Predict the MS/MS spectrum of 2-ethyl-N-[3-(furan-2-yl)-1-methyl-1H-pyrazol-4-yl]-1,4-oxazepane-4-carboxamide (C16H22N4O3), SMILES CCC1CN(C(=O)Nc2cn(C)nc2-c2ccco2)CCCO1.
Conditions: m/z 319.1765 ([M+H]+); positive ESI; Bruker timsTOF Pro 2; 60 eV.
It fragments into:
Mz = [66.034, 70.065, 80.050, 84.081, 86.096, 92.036, 92.050, 93.045, 94.029, 107.061, 112.113, 117.046, 119.061, 120.069, 121.041, 134.072, 135.056, 136.051, 146.038, 162.067]
rel = [11, 9, 12, 9, 16, 9, 16, 100, 15, 16, 8, 9, 27, 14, 69, 29, 42, 10, 8, 15]
assignment = ["C4H4N+", "C4H8N+", "C5H6N+", "C5H10N+", "C5H12N+", "", "C6H6N+", "C5H5N2+", "C5H4NO+", "C6H7N2+", "C7H14N+", "C7H5N2+", "C7H7N2+", "C7H8N2+", "C6H5N2O+", "C7H8N3+", "C7H7N2O+", "C6H6N3O+", "C7H4N3O+", "C8H8N3O+"]
CCS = 173.4
